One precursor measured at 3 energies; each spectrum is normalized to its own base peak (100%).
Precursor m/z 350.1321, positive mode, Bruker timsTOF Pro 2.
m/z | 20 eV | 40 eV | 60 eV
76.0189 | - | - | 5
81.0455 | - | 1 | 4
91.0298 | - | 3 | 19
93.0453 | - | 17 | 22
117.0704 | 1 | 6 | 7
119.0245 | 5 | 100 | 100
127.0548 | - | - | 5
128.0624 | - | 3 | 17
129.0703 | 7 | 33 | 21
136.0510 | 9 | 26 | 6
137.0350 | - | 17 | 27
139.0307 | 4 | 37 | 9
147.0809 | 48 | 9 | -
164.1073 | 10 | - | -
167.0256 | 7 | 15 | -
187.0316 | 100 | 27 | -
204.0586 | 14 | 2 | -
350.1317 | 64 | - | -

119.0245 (C6H3N2O+) becomes the base peak at high energy, while 187.0316 (C7H5F2N2O2+) holds that role at low energy.
Precursor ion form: [M+H]+. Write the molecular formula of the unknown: C17H17F2N3O3. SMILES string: O=C(Nc1ccc(OC(F)F)nc1)NC1c2ccccc2CCC1O.
